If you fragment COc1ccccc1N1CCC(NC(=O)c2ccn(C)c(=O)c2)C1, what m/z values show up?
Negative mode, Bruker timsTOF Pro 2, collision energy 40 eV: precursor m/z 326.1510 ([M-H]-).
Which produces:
80.051 (35, C5H6N-), 107.038 (6, C6H5NO-), 108.045 (100, C6H6NO-), 118.032 (7), 150.041 (4), 151.054 (4), 177.070 (4)
